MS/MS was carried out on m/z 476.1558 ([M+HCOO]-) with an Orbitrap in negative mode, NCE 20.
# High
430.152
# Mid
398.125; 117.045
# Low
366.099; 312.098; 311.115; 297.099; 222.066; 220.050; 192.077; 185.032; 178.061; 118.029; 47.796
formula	C23H21N5O4
precursor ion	C24H22N5O6-
neutral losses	CH2O2 (formic acid from the adduct) to 430.152
smiles	COc1ccccc1C=NNC(=O)c1cccc(C(=O)NN=Cc2ccccc2OC)n1
